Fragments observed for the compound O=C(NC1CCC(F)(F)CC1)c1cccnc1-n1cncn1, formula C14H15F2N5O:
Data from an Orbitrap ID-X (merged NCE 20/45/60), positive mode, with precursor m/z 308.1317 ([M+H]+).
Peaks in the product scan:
S (30-100%): 173.0458 / 308.1323 / 146.0347 | M (5-30%): 118.0398 / 163.0613 / 136.0504 | W (0-5%): 145.0508 / 82.0285 / 99.0602 / 94.0285 / 79.0540
